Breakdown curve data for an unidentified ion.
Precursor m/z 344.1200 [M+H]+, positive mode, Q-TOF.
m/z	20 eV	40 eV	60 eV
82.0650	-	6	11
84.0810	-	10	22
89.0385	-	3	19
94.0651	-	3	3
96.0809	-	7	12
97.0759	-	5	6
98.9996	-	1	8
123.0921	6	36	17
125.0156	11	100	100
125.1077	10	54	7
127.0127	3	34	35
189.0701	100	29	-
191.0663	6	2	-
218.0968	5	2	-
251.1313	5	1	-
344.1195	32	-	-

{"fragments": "125.1077 C7H13N2+, 125.0156 C7H6Cl+, 123.0921 C7H11N2+, 96.0809 C6H10N+, 89.0385 C7H5+, 84.0810 C5H10N+, 82.0650 C5H8N+", "formula": "C15H22ClN3O2S", "smiles": "O=S(=O)(N(C)Cc1ccc(Cl)cc1)N1CCN2CCCC2C1"}
